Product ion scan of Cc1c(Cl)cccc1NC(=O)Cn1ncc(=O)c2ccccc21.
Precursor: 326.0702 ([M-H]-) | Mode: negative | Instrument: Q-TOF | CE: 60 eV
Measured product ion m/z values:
S, > 30 %: m/z 145.0410 [C8H5N2O-]
M, 5–30 %: m/z 102.0354 [C7H4N-] / 129.0460 [C8H5N2-]
W, ≤ 5 %: m/z 77.0425 / 117.0448 [C7H5N2-] / 118.0303 [C7H4NO-]
CCS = 175.1
